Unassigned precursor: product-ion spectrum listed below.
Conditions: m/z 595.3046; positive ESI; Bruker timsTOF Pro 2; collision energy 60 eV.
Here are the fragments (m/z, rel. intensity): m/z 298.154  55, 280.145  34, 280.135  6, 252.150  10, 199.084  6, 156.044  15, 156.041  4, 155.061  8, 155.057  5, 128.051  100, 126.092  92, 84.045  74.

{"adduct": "[2M+H]+", "formula": "C17H19N3O2", "rdbe": "10", "groups": "amide, lactam, benzene ring, pyridine", "smiles": "CC(C)N1CCC(NC(=O)c2nccc3ccccc23)C1=O", "name": "N-[2-oxo-1-(propan-2-yl)pyrrolidin-3-yl]isoquinoline-1-carboxamide"}
